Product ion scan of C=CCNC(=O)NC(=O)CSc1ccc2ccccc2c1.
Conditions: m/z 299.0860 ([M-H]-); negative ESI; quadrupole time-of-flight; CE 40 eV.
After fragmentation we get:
low, below 5%: m/z 149.0969; 173.0365; 199.0224 [C12H7OS-]
mid, 5-30%: m/z 142.0659; 142.0715; 173.0431 [C11H9S-]
high, above 30% of base peak: m/z 159.0274 [C10H7S-]
Ion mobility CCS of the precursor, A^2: 175.5
